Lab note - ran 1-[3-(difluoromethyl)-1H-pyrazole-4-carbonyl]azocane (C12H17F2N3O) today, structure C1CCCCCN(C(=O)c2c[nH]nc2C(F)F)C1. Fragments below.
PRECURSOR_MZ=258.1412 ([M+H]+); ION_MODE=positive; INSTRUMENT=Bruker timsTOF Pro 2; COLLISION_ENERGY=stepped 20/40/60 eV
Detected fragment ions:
238.1357: 100%
258.1417: 33%
127.0306: 20%
112.1124: 13%
122.0353: 13%
109.0398: 10%
136.0513: 6%
106.0402: 6%
95.0242: 5%
170.0730: 2%
79.0290: 2%
CCS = 151.8
